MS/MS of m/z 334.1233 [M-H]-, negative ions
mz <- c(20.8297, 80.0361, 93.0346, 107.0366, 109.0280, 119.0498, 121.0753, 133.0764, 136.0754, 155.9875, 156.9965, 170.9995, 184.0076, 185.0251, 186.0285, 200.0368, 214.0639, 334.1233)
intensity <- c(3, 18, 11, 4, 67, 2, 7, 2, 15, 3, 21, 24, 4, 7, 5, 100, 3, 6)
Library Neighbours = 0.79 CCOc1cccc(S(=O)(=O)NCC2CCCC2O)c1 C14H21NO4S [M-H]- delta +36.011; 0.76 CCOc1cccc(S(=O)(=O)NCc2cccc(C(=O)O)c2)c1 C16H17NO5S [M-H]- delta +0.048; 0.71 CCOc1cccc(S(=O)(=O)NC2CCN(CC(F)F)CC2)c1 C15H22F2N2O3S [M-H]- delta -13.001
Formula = C16H21N3O3S
Smiles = CCOc1cccc(S(=O)(=O)NCC2CCn3ccnc3C2)c1
Instrument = Bruker timsTOF Pro 2
Collision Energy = 40 eV
Ccs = 188.6
